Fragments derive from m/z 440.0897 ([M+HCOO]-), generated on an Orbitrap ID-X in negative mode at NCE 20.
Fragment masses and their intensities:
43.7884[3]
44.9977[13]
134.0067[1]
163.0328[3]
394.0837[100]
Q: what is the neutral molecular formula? C18H16F3N3O2S. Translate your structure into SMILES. CN(CC(=O)NCc1ccc(OC(F)(F)F)cc1)c1nc2ccccc2s1.
